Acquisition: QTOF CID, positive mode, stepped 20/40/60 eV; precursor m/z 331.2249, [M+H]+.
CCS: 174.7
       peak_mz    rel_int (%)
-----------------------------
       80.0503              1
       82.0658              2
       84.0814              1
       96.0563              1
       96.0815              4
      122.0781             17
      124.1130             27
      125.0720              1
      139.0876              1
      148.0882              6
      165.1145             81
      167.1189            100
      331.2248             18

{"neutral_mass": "330.2168", "formula": "C17H26N6O", "smiles": "O=C(NC1CCN(C2CC2)CC1)N1CCN(c2cccnn2)CC1", "name": "N-(1-cyclopropylpiperidin-4-yl)-4-(pyridazin-3-yl)piperazine-1-carboxamide"}
